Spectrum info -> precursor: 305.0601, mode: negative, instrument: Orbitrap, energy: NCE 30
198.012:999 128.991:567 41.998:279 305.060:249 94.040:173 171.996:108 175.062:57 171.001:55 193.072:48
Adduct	[M-H]-
Formula	C14H12ClFN4O
Precursor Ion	C14H11ClFN4O-
Diagnostic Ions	41.998 = cyanate
Smiles	O=C(NC1CN(c2cnccn2)C1)c1cc(F)cc(Cl)c1
